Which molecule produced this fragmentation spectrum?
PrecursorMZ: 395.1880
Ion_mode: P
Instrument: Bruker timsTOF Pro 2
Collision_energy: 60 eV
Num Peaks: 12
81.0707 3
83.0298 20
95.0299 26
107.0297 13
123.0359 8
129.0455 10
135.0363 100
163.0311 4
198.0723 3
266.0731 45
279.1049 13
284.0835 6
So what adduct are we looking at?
[M+H]+
Formula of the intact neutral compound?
C22H23FN4O2
Structure, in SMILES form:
CN(C(=O)c1nc(-c2ccccc2)n(-c2ccc(F)cc2)n1)C1CCC(O)CC1
